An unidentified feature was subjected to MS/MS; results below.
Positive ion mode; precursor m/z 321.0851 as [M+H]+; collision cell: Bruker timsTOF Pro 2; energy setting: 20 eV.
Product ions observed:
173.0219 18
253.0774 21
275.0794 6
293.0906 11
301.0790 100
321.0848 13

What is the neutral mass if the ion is [M+H]+? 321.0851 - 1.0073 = 320.0778 Da.
Elemental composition C16H11F3N2O2 (+1.8 ppm, RDBE 11), picked from 80 formulas within 10 ppm.
Fragments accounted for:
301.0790 C16H11F2N2O2+, loss of hydrogen fluoride (FH)
293.0906 C15H12F3N2O+, loss of carbon monoxide (CO)
275.0794 C15H10F3N2+, loss of CH2O2
253.0774 C15H10FN2O+, loss of CH2F2O
173.0219 C8H4F3O+, loss of C8H8N2O
Fragment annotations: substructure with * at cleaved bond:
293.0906 *CN(C(=O)c1ccccc1C(F)(F)F)c1ccccc1N*
173.0219 *C(=O)c1ccccc1C(F)(F)F
In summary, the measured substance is O=C(c1ccccc1C(F)(F)F)N1CC(=O)Nc2ccccc21, of composition C16H11F3N2O2.
